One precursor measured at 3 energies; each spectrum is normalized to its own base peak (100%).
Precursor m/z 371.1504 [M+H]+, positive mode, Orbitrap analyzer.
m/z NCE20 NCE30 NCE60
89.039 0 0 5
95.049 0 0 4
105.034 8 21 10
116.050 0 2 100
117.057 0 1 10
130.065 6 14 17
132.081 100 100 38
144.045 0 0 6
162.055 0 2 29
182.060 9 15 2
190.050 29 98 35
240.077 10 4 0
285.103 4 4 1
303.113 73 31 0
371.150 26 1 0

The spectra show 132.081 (C9H10N+) as the strongest signal at low energy, with 116.050 (C8H6N+) taking its place at high energy.
FRAGMENTS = 303.113 C19H15N2O2+; 132.081 C9H10N+; 130.065 C9H8N+; 117.057 C8H7N+; 116.050 C8H6N+
FORMULA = C22H18N4O2
SMILES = O=C(c1coc(-c2ccccc2)n1)N1CC(n2cccn2)Cc2ccccc21
